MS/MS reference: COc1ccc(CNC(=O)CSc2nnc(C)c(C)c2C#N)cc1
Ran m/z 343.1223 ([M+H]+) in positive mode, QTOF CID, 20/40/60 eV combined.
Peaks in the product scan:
large (30-100%): 121.0654 [C8H9O+], 206.0386 [C9H8N3OS+]
medium (5-30%): 178.0430 [C8H8N3S+], 134.0717 [C7H8N3+], 151.0331 [C7H7N2S+], 123.0557
small (0-5%): 91.0546 [C7H7+], 77.0377 [C6H5+], 77.0411
